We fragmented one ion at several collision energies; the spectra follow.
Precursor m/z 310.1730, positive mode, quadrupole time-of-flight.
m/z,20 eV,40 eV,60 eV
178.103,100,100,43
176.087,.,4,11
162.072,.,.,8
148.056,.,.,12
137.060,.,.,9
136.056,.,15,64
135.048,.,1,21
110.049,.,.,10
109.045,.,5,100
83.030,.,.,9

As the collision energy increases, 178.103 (C11H13FN+) gives way to 109.045 (C7H6F+) as the dominant ion.
{"adduct": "[M+H]+", "formula": "C16H21F2N3O", "smiles": "NC(=O)C1CC(F)CN1Cc1c(F)cccc1N1CCCC1"}
